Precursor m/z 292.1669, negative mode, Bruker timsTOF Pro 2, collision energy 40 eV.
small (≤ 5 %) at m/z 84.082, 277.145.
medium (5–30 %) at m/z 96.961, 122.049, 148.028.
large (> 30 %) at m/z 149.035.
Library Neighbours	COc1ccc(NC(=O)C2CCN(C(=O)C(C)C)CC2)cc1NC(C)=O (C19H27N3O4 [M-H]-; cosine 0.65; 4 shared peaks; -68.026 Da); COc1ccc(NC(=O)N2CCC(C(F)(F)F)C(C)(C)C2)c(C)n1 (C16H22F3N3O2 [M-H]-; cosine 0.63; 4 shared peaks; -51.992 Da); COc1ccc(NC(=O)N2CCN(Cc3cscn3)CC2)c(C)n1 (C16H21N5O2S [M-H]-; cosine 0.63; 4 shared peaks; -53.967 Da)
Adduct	[M-H]-
Formula	C15H23N3O3
Smiles	O=C(Nc1ccc(OC)nc1C)N1CC(C)OC(C)(C)C1
Name	N-(6-methoxy-2-methylpyridin-3-yl)-2,2,6-trimethylmorpholine-4-carboxamide
